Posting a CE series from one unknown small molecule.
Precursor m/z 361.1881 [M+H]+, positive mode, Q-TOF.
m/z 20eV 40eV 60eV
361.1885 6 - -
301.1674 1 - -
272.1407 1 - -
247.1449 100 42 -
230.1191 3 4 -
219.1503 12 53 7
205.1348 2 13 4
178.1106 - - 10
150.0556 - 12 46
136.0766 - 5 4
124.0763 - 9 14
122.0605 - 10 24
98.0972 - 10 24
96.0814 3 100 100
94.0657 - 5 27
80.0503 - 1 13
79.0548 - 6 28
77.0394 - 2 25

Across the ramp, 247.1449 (C14H19N2O2+) is the base peak at the low end and 96.0814 (C6H10N+) at the high end.
1. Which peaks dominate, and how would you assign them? 247.1449 C14H19N2O2+, 219.1503 C13H19N2O+, 205.1348 C12H17N2O+, 178.1106 C10H14N2O+, 150.0556 C8H8NO2+, 124.0763 C7H10NO+, 122.0605 C7H8NO+, 98.0972 C6H12N+
2. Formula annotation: C18H24N4O4
3. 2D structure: COCc1nc(C2CCCCCN2C(=O)c2noc3c2CCCC3)no1
